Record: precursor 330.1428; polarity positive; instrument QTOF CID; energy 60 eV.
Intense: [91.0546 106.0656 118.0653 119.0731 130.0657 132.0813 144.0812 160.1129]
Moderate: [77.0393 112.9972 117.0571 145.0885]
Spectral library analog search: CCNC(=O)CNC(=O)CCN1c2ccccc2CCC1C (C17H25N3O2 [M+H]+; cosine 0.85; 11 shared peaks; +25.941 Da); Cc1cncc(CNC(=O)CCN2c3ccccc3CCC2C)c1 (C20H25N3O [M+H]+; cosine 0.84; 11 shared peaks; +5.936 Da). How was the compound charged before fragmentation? [M+H]+. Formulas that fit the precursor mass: C15H18F3N3O2 (+1.3 ppm), C18H20FN3S (-2.0 ppm), C20H21ClFN (+2.6 ppm), C9H21ClFN7O3 (-7.0 ppm), C14H26Cl2FNO2 (+9.3 ppm); 48 CHNOPSFCl formulas within 10 ppm. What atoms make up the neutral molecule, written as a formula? C15H18F3N3O2. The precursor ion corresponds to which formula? C15H19F3N3O2+. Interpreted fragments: 130.0657 C9H8N+; 119.0731 C8H9N+; 118.0653 C8H8N+; 106.0656 C7H8N+; 91.0546 C7H7+. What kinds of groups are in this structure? amide; imide; aniline nitrogen; urea; benzene ring; trifluoromethyl. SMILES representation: O=C(CN(CC1CC1)c1ccccc1)NC(=O)NCC(F)(F)F.
